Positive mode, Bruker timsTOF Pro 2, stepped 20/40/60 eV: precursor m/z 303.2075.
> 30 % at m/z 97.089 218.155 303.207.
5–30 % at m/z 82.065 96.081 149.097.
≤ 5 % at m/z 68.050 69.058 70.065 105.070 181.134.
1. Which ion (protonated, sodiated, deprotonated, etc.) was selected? [M+H]+
2. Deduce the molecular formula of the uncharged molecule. C18H26N2O2
3. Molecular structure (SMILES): Cc1cccc(C)c1OCCN1CCCC1C(=O)NC1CC1
